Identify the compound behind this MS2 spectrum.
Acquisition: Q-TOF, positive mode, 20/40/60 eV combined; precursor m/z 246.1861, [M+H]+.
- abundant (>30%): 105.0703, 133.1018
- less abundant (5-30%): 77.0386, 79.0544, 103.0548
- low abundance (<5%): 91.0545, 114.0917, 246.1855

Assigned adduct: [M+H]+. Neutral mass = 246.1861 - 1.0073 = 245.1788 Da.
Considering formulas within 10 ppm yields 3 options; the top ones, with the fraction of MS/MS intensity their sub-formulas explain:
C13H24FNO2 -1.2 ppm, 1%
C16H23NO +3.5 ppm, 100%
C9H20FN7 +9.8 ppm, 35%
Best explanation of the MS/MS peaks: C16H23NO (+3.5 ppm, RDBE 6).
Given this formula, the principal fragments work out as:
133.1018 C10H13+, loss of C6H11NO
105.0703 C8H9+, loss of C8H15NO
103.0548 C8H7+, loss of C8H17NO
79.0544 C6H7+, loss of C10H17NO
77.0386 C6H5+, loss of C10H19NO; phenyl
Rough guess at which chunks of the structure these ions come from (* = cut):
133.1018 *C(CC)c1ccc(C)cc1
105.0703 *C(*)c1ccc(C)cc1
103.0548 *C(*)c1ccc(C)cc1
79.0544 *CC1C=CC(*)C1
Solution: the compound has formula C16H23NO and SMILES CCC(NC1C=CC(CO)C1)c1ccc(C)cc1.
